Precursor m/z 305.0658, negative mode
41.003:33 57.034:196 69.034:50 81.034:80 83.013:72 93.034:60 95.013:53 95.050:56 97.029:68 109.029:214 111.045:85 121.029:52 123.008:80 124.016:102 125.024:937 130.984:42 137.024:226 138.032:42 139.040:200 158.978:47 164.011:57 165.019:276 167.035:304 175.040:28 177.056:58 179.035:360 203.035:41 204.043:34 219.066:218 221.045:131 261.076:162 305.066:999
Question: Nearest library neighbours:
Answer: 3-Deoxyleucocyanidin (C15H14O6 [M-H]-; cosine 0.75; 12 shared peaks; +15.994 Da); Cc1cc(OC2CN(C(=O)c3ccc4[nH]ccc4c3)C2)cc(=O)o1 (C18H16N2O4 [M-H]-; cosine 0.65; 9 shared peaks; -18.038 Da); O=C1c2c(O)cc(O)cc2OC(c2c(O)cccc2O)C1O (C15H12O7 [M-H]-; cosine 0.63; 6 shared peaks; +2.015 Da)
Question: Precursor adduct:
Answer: [M-H]-
Question: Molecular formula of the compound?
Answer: C15H14O7
Question: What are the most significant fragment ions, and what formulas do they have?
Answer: 179.035 C9H7O4-; 167.035 C8H7O4-; 165.019 C8H5O4-; 137.024 C7H5O3-; 125.024 C6H5O3-
Question: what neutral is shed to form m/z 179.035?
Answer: C6H6O3
Question: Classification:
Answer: Phenylpropanoids and polyketides > Flavonoids > Flavans
Question: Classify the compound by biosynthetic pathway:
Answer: Shikimates and Phenylpropanoids > Flavonoids
Question: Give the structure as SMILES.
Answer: Oc1cc(O)c2c(c1)OC(c1cc(O)c(O)c(O)c1)C(O)C2
Question: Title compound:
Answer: (-)-Epigallocatechin
Question: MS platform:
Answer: Orbitrap ID-X
Question: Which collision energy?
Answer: stepped or merged NCE 20/30/60
